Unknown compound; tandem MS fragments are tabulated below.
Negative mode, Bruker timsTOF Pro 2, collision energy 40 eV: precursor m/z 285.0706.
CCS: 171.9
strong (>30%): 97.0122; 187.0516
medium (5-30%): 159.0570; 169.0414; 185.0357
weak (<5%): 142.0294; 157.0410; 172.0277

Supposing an [M-H]- ion, M works out to 285.0706 + 1.0073 = 286.0779 Da.
Mass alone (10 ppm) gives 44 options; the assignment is C15H14N2O2S, error +1.0 ppm, RDBE 10.
Fragments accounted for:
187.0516 C10H7N2O2-, loss of C5H6S
169.0414 C10H5N2O-, loss of C5H8OS
159.0570 C9H7N2O-, loss of C6H6OS
157.0410 C9H5N2O-, loss of C6H8OS
97.0122 C5H5S-, loss of C10H8N2O2
Final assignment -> 5-methyl-N-(2-oxo-1,2,3,4-tetrahydroquinolin-6-yl)thiophene-2-carboxamide, C15H14N2O2S, Cc1ccc(C(=O)Nc2ccc3c(c2)CCC(=O)N3)s1
